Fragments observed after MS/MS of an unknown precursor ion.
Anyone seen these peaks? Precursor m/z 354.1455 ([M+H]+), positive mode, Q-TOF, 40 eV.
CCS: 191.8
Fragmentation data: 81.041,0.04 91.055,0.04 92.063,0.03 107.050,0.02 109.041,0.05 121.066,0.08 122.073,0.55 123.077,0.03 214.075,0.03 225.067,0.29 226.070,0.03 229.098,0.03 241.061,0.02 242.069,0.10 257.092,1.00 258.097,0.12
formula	C19H19N3O4
smiles	COc1cc(C)ccc1Oc1ccc(NC(=O)NCc2ccco2)cn1
